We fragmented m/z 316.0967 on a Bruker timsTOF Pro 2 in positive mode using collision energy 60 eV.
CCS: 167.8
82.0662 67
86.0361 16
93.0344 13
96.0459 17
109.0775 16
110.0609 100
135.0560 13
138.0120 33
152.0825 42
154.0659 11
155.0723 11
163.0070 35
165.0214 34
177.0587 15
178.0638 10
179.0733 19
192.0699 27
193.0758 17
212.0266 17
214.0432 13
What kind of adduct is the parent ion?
[M+H]+
What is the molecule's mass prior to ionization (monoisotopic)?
315.0887
Candidate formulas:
C15H14ClN5O (+2.3 ppm), C11H22ClNO5S (-4.1 ppm), C9H15F2N3O7 (+5.1 ppm), C11H18N5O2PS (-7.8 ppm), C8H19ClN5O4P (+9.9 ppm); 56 CHNOPSFCl formulas within 10 ppm
Assigned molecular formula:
C15H14ClN5O
Write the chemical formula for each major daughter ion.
165.0214 C8H6ClN2+, 163.0070 C8H4ClN2+, 152.0825 C7H10N3O+, 138.0120 C7H5ClN+, 109.0775 C6H9N2+
How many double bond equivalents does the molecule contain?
11
What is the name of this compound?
2-[3-(2-amino-6-hydroxypyrimidin-4-yl)pyrrolidin-1-yl]-5-chlorobenzonitrile
Any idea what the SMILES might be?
c1(C#N)cc(Cl)ccc1N1CCC(c2cc(O)nc(N)n2)C1
